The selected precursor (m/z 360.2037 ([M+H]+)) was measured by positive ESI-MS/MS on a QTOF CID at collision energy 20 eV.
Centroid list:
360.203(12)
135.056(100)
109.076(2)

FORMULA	C18H25N5O3
SMILES	Cc1cnccc1NC(=O)NC(c1nc(C(C)C)no1)C1CCOCC1
